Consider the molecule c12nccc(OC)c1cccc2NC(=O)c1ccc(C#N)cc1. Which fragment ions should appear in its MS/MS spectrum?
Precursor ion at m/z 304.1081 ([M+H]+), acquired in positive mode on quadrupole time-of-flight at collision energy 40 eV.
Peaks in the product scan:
+++ (over 30%)	286.0981 [C18H12N3O+], 243.0801, 130.0312 [C8H4NO+]
++ (5 to 30%)	102.0352 [C7H4N+], 271.0744 [C17H9N3O+], 270.0674 [C17H8N3O+], 128.0506 [C9H6N+], 158.0610 [C10H8NO+]
